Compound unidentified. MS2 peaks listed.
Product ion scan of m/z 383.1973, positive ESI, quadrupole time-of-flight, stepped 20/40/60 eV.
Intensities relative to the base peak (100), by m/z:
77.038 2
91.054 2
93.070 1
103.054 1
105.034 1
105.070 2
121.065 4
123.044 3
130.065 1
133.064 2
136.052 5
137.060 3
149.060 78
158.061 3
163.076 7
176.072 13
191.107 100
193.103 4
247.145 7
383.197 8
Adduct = [M+H]+
Formula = C22H26N2O4
Smiles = CC(C)C(NC(=O)N1CCc2ccc(O)cc2C1)c1ccc2c(c1)OCCO2
